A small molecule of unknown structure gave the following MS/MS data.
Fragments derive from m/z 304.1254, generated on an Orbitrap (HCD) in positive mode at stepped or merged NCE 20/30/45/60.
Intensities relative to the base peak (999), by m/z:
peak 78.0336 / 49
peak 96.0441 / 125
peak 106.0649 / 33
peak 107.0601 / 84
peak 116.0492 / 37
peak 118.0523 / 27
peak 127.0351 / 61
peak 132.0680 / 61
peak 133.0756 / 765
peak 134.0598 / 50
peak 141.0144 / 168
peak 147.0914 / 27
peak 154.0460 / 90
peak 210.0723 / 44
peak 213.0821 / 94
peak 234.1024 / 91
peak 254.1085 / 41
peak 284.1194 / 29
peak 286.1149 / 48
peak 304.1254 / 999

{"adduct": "[M+H]+", "formula": "C16H15F2N3O", "smiles": "CN(C(=O)c1c(F)cccc1F)C1CN(c2ccccn2)C1"}
